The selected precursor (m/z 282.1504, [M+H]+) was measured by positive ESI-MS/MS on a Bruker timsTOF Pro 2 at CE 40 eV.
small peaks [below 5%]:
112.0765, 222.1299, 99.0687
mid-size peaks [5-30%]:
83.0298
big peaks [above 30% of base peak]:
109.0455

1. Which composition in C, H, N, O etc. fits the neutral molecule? C15H20FNO3
2. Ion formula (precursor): C15H21FNO3+
3. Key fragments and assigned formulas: 109.0455 C7H6F+
4. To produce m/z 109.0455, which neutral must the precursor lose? C8H15NO3
5. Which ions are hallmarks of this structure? 109.0455 = fluorobenzyl
6. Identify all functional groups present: ester, methoxy, tertiary amine, benzene ring, aryl fluoride
7. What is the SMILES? COC(=O)CN(Cc1cccc(F)c1)CC1CCCO1
8. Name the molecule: methyl 2-{[(3-fluorophenyl)methyl][(oxolan-2-yl)methyl]amino}acetate
